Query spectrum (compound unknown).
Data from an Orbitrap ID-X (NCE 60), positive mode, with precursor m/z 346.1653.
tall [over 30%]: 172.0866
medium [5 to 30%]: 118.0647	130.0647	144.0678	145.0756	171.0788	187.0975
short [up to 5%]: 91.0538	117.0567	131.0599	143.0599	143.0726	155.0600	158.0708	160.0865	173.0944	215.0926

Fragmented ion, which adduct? [M+H]+. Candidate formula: C20H19N5O. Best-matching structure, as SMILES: Cn1nccc1-c1ccc(CNC(=O)Cn2ccc3ccccc32)cn1.
